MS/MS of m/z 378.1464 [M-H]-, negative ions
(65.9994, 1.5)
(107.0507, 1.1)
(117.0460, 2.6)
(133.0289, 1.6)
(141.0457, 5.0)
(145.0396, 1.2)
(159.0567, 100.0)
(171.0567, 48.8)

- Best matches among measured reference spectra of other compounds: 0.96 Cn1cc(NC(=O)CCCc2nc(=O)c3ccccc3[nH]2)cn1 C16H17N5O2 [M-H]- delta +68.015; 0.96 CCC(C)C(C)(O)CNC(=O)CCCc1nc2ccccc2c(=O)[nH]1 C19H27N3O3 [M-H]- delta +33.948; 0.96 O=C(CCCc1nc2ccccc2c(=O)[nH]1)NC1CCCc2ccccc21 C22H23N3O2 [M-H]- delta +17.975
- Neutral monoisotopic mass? 379.1532
- Formula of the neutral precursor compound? C21H21N3O4
- Assign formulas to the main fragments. 171.0567 C10H7N2O-, 159.0567 C9H7N2O-, 141.0457 C9H5N2-
- Translate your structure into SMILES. O=C(CCCc1nc2ccccc2c(=O)[nH]1)NCCc1ccc2c(c1)OCO2
- Which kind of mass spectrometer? Bruker timsTOF Pro 2
- Collision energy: 60 eV
- CCS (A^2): 189.8
